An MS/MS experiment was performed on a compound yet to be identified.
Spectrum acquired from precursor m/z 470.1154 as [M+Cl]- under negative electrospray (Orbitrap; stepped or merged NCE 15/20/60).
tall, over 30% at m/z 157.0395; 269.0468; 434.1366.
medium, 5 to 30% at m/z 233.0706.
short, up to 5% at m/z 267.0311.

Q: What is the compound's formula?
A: C23H22ClN5O2
Q: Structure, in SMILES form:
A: Cc1nn(C)c(C)c1CNC(=O)c1[nH]c2ccccc2c1NC(=O)c1ccc(Cl)cc1
